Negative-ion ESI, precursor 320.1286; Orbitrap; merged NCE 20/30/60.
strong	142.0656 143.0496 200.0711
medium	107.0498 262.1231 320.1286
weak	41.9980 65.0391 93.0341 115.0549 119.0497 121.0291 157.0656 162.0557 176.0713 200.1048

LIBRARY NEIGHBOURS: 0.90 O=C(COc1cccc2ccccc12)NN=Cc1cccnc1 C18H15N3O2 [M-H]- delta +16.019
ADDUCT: [M-H]-
FORMULA: C20H19NO3
SMILES: O=C(COc1ccc2ccccc2c1)NCCc1cccc(O)c1
